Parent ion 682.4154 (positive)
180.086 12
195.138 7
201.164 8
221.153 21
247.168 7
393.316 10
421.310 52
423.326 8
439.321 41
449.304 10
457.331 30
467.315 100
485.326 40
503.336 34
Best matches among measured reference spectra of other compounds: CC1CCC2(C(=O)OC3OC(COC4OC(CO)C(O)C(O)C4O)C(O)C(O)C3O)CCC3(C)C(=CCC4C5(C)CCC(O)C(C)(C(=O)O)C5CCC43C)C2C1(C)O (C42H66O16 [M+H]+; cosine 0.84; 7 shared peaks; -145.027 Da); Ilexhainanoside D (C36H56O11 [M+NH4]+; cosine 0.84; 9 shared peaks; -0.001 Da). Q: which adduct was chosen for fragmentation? [M+NH4]+. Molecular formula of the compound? C36H56O11. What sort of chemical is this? Lipids and lipid-like molecules > Prenol lipids > Terpene glycosides. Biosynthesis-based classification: Terpenoids > Triterpenoids. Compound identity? Ilexsaponin A1. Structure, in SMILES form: C1(C)(C(=O)O)C(O)CCC2(C)C1CCC1(C)C2CC=C2C3C(C(=O)OC4OC(CO)C(O)C(O)C4O)(CCC(C)C3(C)O)CCC21C. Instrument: Orbitrap ID-X. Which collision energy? NCE 20.
